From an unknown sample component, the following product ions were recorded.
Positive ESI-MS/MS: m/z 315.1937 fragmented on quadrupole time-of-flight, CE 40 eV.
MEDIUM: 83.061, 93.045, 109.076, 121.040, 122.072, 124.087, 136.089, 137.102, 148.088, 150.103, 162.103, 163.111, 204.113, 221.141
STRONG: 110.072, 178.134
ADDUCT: [M+H]+
PRECURSOR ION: C16H23N6O+
FORMULA: C16H22N6O
SMILES: Cc1cnc(C(=O)NC2CCCN(c3cc(C)nn3C)C2)cn1
